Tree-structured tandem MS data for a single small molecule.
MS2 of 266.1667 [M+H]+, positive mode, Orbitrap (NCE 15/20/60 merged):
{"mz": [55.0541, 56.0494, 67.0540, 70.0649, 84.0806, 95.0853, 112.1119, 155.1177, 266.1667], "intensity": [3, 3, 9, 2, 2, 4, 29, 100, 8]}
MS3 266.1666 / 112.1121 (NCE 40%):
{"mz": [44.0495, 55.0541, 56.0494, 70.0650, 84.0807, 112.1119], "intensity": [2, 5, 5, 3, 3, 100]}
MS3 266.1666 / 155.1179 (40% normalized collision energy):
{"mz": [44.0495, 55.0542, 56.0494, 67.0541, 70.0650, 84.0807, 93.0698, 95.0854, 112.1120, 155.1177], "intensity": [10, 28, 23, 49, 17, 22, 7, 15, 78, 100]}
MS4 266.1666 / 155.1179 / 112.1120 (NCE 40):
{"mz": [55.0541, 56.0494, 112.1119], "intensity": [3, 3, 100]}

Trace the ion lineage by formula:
C14H21FN3O+, minus C7H7FN2O gives C7H14N+
C14H21FN3O+, minus C6H6FN gives C8H15N2O+, minus CHNO gives C7H14N+
Q: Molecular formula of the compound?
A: C14H20FN3O
Q: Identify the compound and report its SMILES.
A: NCCC1CCN(C(=O)Nc2cccc(F)c2)CC1
